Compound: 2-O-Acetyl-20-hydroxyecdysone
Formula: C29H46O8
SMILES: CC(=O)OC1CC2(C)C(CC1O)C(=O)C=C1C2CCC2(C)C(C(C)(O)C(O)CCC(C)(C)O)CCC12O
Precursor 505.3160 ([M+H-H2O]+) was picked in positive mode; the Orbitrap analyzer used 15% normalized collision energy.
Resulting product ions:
343.190:100 469.294:42 451.283:24 505.315:21 345.205:17 143.106:9 371.221:7 127.111:7 99.080:7 487.305:7 395.221:6 283.169:5
